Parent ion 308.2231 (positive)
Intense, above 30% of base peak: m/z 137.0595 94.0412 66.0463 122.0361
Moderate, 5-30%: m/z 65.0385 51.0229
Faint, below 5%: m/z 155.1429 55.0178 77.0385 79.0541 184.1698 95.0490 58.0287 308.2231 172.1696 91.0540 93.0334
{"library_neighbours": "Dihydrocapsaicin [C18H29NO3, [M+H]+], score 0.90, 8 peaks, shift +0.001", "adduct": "[M+H]+", "neutral_mass": "307.2147", "candidate_formulas": "C15H30FNO4 (-0.2 ppm), C11H29N7OS (+1.3 ppm), C18H29NO3 (+3.5 ppm), C16H31F2NS (+4.2 ppm); 5 CHNOPSFCl formulas within 5 ppm", "formula": "C18H29NO3", "rdbe": "5", "class": "Benzenoids / Phenols", "name": "n-vanillyldecanamide", "smiles": "CCCCCCCCCC(=O)NCc1ccc(O)c(OC)c1", "reported_from": "Capsicum annuum", "instrument": "Orbitrap ID-X, MSn scans merged into one pseudo-MS2", "collision_energy": "merged NCE 15/20/40/60"}
